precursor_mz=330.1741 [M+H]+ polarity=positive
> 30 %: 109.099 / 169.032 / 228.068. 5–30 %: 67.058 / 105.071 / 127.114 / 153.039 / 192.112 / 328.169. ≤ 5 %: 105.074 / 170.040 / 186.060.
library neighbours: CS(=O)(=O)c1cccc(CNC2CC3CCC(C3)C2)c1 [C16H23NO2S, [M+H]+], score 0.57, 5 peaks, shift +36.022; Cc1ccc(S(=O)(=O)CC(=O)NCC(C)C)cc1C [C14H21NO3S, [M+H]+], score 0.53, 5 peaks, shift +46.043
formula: C16H27NO4S
smiles: c1cc(C)cc(S(=O)(=O)NC(CO)CC(O)C(C)(C)C)c1C
instrument: Bruker timsTOF Pro 2
collision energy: 20 eV
ccs: 177.6
